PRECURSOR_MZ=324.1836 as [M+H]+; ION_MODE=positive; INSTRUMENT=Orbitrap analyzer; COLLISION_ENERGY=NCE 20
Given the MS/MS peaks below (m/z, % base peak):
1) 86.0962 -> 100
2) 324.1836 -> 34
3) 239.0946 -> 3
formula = C17H26ClN3O
precursor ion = C17H27ClN3O+
fragments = 239.0946 C12H16ClN2O+, 86.0962 C5H12N+
name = N-[2-(4-chlorophenyl)-1-methylpyrrolidin-3-yl]-2-(dimethylamino)butanamide
smiles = CCC(C(=O)NC1CCN(C)C1c1ccc(Cl)cc1)N(C)C
